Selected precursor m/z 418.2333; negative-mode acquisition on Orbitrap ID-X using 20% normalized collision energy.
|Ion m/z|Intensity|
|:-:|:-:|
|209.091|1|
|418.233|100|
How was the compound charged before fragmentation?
[M-H]-
What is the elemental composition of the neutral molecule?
C22H33N3O5
Functional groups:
ester, amide, piperidine
Suggested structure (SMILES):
CCOC(=O)c1c(C)[nH]c(C(=O)N2CCC(CC(=O)NCC3CCCO3)CC2)c1C
